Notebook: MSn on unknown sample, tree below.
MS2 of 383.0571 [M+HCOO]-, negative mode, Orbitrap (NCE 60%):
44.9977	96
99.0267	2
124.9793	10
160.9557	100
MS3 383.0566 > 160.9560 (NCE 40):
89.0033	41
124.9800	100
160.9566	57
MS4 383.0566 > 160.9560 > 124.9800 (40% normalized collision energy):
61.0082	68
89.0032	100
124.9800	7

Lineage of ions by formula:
C17H17Cl2N2O4- -(C11H14N2O3)-> C6H3Cl2O- -(ClH)-> C6H2ClO-
- Molecular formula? C16H16Cl2N2O2
- Give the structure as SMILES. O=C(CCCOc1ccc(Cl)cc1Cl)NCc1ccncc1
- Putative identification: 4-(2,4-dichlorophenoxy)-N-(pyridin-4-ylmethyl)butanamide
